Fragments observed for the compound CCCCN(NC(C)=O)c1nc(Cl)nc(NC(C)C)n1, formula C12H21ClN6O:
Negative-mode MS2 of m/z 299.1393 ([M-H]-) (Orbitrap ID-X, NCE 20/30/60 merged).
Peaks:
| m/z | rel. int. |
|---|---|
| 41.0140 | 2 |
| 66.0091 | 31 |
| 83.0607 | 6 |
| 98.0351 | 2 |
| 121.0261 | 4 |
| 122.0337 | 6 |
| 123.0305 | 11 |
| 149.0210 | 2 |
| 154.0976 | 6 |
| 164.0805 | 6 |
| 165.0885 | 7 |
| 187.0378 | 2 |
| 221.1508 | 52 |
| 224.0569 | 3 |
| 242.0684 | 3 |
| 242.1166 | 11 |
| 243.0753 | 21 |
| 257.1275 | 7 |
| 281.1266 | 3 |
| 299.1374 | 100 |
